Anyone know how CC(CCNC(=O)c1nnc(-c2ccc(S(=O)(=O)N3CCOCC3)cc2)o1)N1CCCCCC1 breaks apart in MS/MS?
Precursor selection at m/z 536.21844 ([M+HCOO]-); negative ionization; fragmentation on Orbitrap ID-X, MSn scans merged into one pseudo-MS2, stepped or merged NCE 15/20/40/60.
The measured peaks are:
mz 41.99822 intens 100 CNO-; mz 294.05431 intens 68 C12H12N3O4S-; mz 144.03223 intens 15; mz 490.21186 intens 9 C23H32N5O5S-; mz 44.99763 intens 5
